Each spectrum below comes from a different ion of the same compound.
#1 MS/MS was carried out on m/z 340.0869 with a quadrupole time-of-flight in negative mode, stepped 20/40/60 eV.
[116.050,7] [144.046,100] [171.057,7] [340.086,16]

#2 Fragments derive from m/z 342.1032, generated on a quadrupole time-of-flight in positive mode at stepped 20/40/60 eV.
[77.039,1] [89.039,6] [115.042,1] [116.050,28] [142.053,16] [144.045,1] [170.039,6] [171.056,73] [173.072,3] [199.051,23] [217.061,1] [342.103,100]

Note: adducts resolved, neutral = 341.0942 from 340.0869 as [M-H]-; 341.0959 from 342.1032 as [M+H]+.
Formula: C16H15N5O2S
Fragments: from the [M-H]- precursor, 171.057 C10H7N2O-
Smiles: CCCc1nnc(NC(=O)c2nn(-c3ccccc3)ccc2=O)s1
